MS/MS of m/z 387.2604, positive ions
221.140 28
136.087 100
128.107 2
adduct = [M+H]+
formula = C19H30N8O
fragments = 221.140 C11H17N4O+, 136.087 C7H10N3+
smiles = Cc1cc(N2CCCC(NC(=O)N(C)Cc3cnc(N(C)C)nc3)C2)n(C)n1
instrument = Orbitrap ID-X
collision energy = NCE 30%
